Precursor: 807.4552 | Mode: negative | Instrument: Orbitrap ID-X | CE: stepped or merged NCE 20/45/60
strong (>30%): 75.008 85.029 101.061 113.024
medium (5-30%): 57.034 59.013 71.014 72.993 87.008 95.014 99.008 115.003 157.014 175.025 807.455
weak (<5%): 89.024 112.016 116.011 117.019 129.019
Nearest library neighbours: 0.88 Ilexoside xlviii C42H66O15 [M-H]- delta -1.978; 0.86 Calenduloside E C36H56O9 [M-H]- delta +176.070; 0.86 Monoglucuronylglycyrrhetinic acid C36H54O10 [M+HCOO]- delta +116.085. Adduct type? [M-H]-. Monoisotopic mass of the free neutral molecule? 808.4609. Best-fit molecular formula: C43H68O14. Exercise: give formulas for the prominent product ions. 113.024 C5H5O3-, 101.061 C5H9O2-, 99.008 C4H3O3-, 87.008 C3H3O3-, 85.029 C4H5O2-, 75.008 C2H3O3-, 71.014 C3H3O2-, 59.013 C2H3O2-. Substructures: carboxylic acid, ester, alcohol, glycoside. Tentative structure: CCC(C)C(=O)OC1C(O)C2(COC(C)=O)C(O)CC3(C)C(=CCC4C5(C)CCC(OC6OC(C(=O)O)C(O)C(O)C6O)C(C)(CO)C5CCC43C)C2CC1(C)C. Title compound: Gymnemic acid II.
